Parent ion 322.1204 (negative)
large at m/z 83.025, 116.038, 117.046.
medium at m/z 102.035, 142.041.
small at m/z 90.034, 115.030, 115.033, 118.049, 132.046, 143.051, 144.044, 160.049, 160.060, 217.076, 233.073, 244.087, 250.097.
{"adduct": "[M-H]-", "neutral_mass": "323.1270", "candidate_formulas": "C18H17N3O3 (+2.1 ppm), C15H21ClF3NO (+4.0 ppm), C13H17F4N3O2 (+6.1 ppm); 43 CHNOPSFCl formulas within 10 ppm", "formula": "C18H17N3O3", "smiles": "Cc1nc(-c2cccc(C(=O)NCc3ccccc3CO)c2)no1", "instrument": "Bruker timsTOF Pro 2", "collision_energy": "60 eV", "ccs": "184.4"}
